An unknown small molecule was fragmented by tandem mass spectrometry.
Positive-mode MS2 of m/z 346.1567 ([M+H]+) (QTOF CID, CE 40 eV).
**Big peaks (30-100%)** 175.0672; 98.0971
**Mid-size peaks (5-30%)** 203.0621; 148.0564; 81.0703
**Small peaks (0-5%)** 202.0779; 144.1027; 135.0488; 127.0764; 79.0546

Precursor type [M+H]+; M(neutral) = 346.1567 - 1.0073 = 345.1494 Da.
59 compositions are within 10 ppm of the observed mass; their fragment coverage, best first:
C18H20FN3O3 +1.6 ppm, 100%
C10H24FN5O5S +3.5 ppm, 97%
C19H24NO3P +0.1 ppm, 96%
Most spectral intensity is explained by C18H20FN3O3; it sits at +1.6 ppm with RDBE 10.
Interpreting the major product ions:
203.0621 C11H8FN2O+, loss of C7H13NO2
175.0672 C10H8FN2+, loss of C8H13NO3
98.0971 C6H12N+, loss of C12H9FN2O3
81.0703 C6H9+, loss of C12H12FN3O3
Cleaved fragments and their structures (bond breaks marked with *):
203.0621 *C(=O)Cc1ccn(-c2ccc(F)cc2)n1
175.0672 *Cc1ccn(-c2ccc(F)cc2)n1
98.0971 *NC1(*)CCCCC1
81.0703 *C1(*)CCCCC1
We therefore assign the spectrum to O=C(Cc1ccn(-c2ccc(F)cc2)n1)NC1(C(=O)O)CCCCC1, a compound of formula C18H20FN3O3.
